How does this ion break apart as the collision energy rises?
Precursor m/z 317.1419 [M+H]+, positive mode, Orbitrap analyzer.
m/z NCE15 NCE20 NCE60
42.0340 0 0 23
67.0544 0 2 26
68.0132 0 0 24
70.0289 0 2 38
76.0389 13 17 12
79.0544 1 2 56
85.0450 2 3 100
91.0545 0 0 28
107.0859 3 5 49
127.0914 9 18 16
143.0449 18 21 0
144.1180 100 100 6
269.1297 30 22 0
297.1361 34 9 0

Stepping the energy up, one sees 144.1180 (C8H15FN+) lose its lead to 85.0450 (C5H6F+).
Question: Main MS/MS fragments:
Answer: 297.1361 C13H18FN4O3+; 144.1180 C8H15FN+; 127.0914 C8H12F+; 107.0859 C8H11+; 85.0450 C5H6F+; 79.0544 C6H7+; 70.0289 C3H4NO+; 68.0132 C3H2NO+
Question: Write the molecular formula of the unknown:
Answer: C13H18F2N4O3
Question: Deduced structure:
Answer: CC(NC(=O)c1cn(CC(=O)O)nn1)C1CCC(F)(F)CC1
